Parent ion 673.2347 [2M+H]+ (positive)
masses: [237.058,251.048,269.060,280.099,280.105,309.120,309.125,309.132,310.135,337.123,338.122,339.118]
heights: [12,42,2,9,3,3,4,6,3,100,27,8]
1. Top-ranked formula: C16H20N2O4S
2. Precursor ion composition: C32H41N4O8S2+
3. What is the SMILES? O=C1CN(C(=O)c2ccc(S(=O)(=O)C3CCCC3)cc2)CCN1
4. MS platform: Bruker timsTOF Pro 2
5. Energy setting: 40 eV
6. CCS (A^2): 246.5
